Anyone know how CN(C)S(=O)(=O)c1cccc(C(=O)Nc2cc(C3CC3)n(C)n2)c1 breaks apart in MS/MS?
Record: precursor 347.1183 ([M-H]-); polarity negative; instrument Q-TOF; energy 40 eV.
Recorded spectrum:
Small [0-5%]: 223.071. Medium [5-30%]: 63.963 / 64.971 / 184.046 / 239.106 / 347.115. Large [30-100%]: 108.012.
Ion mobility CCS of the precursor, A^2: 192.4
